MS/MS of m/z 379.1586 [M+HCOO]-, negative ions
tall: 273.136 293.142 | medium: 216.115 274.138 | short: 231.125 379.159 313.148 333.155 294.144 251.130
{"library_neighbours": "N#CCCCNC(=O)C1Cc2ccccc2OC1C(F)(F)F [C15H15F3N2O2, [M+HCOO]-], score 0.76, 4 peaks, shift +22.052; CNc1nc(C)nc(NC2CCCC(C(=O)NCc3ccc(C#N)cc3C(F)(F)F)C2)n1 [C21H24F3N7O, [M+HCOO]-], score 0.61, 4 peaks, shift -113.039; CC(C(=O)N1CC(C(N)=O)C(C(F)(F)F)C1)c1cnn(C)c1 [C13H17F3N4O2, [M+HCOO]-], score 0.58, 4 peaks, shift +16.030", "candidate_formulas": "C14H21F3N4O2 (-3.8 ppm), C19H23FO4 (+7.1 ppm), C15H28ClN2O2P (+8.1 ppm); 40 CHNOPSFCl formulas within 10 ppm", "formula": "C14H21F3N4O2", "fragments": "293.142 C14H18FN4O2-, 273.136 C14H17N4O2-, 216.115 C12H14N3O-", "groups": "amide; alcohol; tertiary amine; piperidine; imidazole; trifluoromethyl", "smiles": "CNC(=O)CC1(O)CCCN(Cc2nccn2CC(F)(F)F)C1", "instrument": "Bruker timsTOF Pro 2", "collision_energy": "20 eV", "ccs": "176.2"}
